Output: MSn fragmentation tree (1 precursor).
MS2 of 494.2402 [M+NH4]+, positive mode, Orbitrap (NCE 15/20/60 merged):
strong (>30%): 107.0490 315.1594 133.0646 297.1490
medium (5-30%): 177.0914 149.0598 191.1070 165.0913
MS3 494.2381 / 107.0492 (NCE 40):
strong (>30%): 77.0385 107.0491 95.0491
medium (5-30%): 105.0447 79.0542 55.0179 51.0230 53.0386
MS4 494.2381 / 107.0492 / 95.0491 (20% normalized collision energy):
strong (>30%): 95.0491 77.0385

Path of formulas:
C25H36NO9+, minus C18H29NO8 gives C7H7O+, minus C gives C6H7O+
Formula	C25H32O9
Class	Phenylpropanoids and polyketides > Diarylheptanoids > Linear diarylheptanoids
Name	1,7-bis(4-hydroxyphenyl)-5-[(2R,3R,4S,5S,6R)-3,4,5-trihydroxy-6-(hydroxymethyl)oxan-2-yl]oxyheptan-3-one
Smiles	O=C(CCc1ccc(O)cc1)CC(CCc1ccc(O)cc1)OC1OC(CO)C(O)C(O)C1O
Main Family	Betulaceae
